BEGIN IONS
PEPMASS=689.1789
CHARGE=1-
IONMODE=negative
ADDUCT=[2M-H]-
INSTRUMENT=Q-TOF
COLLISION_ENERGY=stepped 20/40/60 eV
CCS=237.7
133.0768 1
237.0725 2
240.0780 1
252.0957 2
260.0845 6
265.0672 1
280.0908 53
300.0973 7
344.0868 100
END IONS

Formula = C14H14F3N3O4
Fragments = 344.0868 C14H13F3N3O4-
Smiles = CN(C(=O)c1ccc(C(=O)O)cn1)C1CCN(CC(F)(F)F)C1=O
